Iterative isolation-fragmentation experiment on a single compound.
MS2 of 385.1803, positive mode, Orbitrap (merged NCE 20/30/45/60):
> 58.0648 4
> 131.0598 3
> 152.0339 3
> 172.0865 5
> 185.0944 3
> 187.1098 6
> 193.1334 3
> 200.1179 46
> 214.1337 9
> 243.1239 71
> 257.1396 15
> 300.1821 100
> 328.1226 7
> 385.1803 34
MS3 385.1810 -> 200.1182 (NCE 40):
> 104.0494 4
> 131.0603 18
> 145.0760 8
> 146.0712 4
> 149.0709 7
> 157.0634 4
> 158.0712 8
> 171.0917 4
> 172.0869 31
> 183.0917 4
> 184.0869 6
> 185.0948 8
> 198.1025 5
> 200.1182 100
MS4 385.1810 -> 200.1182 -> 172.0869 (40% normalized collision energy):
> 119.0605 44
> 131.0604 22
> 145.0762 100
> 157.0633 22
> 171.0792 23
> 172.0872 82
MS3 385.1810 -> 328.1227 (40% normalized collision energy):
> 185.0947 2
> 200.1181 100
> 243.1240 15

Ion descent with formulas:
C19H25N6OS+ -(C7H11N3OS)-> C12H14N3+ -(C2H4)-> C10H10N3+
C19H25N6OS+ -(C3H7N)-> C16H18N5OS+
adduct	[M+H]+
formula	C19H24N6OS
smiles	CN1CC(c2ccnc(N3CCCC3)n2)C2(C1)CN(C(=O)c1nccs1)C2
